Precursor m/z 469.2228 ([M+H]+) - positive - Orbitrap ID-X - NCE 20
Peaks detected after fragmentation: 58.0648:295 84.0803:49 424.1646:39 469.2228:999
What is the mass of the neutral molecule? 468.2161. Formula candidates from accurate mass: C28H28N4O3 (-1.3 ppm), C21H33FN6OS2 (+3.0 ppm), C21H33N4O6P (+3.7 ppm), C24H37Cl2F3O (-3.9 ppm); 99 CHNOPSFCl formulas within 5 ppm. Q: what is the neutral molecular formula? C28H28N4O3. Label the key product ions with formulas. 424.1646 C26H22N3O3+, 58.0648 C3H8N+. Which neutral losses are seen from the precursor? C2H7N (dimethylamine or ethylamine) to 424.1646. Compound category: Macrolactams. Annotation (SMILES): CN(C)CC1CCn2cc(c3ccccc32)C2=C(C(=O)NC2=O)c2cn(c3ccccc23)CCO1. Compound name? Ruboxistaurin.
